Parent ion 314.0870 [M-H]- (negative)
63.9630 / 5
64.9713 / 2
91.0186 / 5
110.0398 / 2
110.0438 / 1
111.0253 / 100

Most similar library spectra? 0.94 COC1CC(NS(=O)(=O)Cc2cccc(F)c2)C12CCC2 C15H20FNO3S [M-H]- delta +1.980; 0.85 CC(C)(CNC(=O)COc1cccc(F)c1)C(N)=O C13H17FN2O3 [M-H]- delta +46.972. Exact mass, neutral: 315.0941. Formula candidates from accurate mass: C14H18FNO4S (+0.7 ppm), C9H19ClFN5O2S (+3.4 ppm), C9H13F4N5O3 (-3.7 ppm), C12H24Cl2NO2P (+6.7 ppm), C14H13N5O4 (-7.9 ppm); 45 CHNOPSFCl formulas within 10 ppm. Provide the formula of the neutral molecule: C14H18FNO4S. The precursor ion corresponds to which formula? C14H17FNO4S-. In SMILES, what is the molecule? N(CC1CCS(=O)(=O)C1)C(=O)C(C)Oc1cccc(F)c1. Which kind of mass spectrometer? Bruker timsTOF Pro 2. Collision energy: 40 eV. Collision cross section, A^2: 170.5.
